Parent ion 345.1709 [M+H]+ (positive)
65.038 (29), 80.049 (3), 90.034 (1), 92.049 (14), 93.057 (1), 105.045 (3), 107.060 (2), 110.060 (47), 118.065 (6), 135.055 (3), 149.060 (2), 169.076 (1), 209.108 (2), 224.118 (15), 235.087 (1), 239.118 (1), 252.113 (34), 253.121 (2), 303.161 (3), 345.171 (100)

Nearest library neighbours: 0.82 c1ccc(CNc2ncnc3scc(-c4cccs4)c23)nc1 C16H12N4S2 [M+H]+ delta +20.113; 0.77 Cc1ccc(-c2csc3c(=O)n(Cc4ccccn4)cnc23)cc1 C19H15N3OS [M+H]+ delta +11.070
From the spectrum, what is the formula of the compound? C21H20N4O
Annotate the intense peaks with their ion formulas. 252.113 C15H14N3O+; 224.118 C14H14N3+; 92.049 C6H6N+
Which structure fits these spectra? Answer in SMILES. Cc1ccc(-c2nc(C)c3c(n2)N(Cc2ccccn2)C(=O)CC3)cc1
Instrument: Orbitrap ID-X, MSn scans merged into one pseudo-MS2
CE: NCE 20/40/60 merged
